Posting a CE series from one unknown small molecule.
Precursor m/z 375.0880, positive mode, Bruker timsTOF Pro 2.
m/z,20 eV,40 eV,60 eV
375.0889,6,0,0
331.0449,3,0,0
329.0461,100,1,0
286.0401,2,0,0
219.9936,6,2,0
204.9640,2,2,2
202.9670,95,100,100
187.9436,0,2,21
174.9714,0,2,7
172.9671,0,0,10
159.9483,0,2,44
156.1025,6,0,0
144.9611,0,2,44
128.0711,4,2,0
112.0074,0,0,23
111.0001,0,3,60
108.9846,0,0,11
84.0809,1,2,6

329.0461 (C14H15Cl2N2O3+) is most intense at low collision energy but is overtaken by 202.9670 (C8H5Cl2O2+) at high collision energy.
{"adduct": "[M+H]+", "fragments": "329.0461 C14H15Cl2N2O3+, 202.9670 C8H5Cl2O2+, 187.9436 C7H2Cl2O2+, 159.9483 C6H2Cl2O+, 144.9611 C6H3Cl2+, 112.0074 C6H5Cl+, 111.0001 C6H4Cl+, 108.9846 C6H2Cl+", "formula": "C16H20Cl2N2O4", "smiles": "CCOC(=O)N1CCC(NC(=O)c2cc(Cl)c(OC)c(Cl)c2)CC1", "name": "ethyl 4-(3,5-dichloro-4-methoxybenzamido)piperidine-1-carboxylate"}
